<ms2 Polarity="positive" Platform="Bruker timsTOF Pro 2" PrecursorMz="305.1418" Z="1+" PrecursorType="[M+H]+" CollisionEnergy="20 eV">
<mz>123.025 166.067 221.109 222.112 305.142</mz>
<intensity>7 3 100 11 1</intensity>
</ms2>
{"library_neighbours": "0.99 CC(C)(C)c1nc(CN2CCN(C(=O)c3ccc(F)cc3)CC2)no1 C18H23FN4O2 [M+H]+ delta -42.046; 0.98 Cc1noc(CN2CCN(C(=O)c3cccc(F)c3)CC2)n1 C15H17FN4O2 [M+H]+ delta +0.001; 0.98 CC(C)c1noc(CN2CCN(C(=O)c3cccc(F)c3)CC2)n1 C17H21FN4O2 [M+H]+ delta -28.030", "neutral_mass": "304.1336", "formula": "C15H17FN4O2", "fragments": "221.109 C12H14FN2O+; 123.025 C7H4FO+", "smiles": "Cc1noc(CN2CCN(C(=O)c3ccc(F)cc3)CC2)n1"}
